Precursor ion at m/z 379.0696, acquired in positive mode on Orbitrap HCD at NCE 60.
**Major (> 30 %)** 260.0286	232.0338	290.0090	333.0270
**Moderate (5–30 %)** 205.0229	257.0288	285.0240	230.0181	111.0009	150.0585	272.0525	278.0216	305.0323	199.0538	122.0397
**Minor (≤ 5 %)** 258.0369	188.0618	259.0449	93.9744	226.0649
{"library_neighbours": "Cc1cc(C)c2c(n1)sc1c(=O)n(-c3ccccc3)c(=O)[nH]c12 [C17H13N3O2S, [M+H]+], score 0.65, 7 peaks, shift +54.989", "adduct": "[M+H]+", "candidate_formulas": "C16H15FN4O2S2 (+0.7 ppm), C18H19ClN2OS2 (-1.1 ppm), C18H16ClFN2O2S (+4.8 ppm); 89 CHNOPSFCl formulas within 5 ppm", "formula": "C16H15FN4O2S2", "precursor_ion": "C16H16FN4O2S2+", "fragments": "333.0270 C14H10FN4OS2+, 285.0240 C13H6FN4OS+, 257.0288 C12H6FN4S+", "smiles": "c1(SC)nc(Nc2ccc(F)cc2)c2c(N)c(C(=O)OCC)sc2n1", "name": "ethyl 5-amino-4-(4-fluoroanilino)-2-(methylsulfanyl)thieno[2,3-d]pyrimidine-6-carboxylate"}
